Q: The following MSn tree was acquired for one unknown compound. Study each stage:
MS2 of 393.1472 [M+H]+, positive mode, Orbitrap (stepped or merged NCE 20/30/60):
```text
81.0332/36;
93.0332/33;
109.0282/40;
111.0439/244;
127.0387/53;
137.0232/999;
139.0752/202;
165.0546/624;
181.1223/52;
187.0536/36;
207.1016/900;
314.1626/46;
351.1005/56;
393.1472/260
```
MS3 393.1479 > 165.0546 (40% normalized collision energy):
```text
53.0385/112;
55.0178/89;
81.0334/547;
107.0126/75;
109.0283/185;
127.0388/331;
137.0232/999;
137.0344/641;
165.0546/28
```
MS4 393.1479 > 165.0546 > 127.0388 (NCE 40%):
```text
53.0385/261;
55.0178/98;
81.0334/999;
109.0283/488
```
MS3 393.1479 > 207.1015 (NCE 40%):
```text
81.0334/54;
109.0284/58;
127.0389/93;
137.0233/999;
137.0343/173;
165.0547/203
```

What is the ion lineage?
C19H25N2O5S+ -(C10H16N2O2S)-> C9H9O3+ -(C3H2)-> C6H7O3+
C19H25N2O5S+ -(C7H10N2O2S)-> C12H15O3+
- Chemical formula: C19H24N2O5S
- Structure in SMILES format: CCCOc1ccc(C(=O)Nc2cccc(NS(C)(=O)=O)c2)cc1OCC
